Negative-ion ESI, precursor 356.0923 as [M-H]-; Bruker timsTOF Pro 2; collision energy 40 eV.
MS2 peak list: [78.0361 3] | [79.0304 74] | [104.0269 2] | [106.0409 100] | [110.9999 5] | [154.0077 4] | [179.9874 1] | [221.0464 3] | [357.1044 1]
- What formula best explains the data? C17H16ClN5O2
- SMILES: N#CCn1nccc1C(=O)NC1CCN(C(=O)c2ccc(Cl)cc2)C1
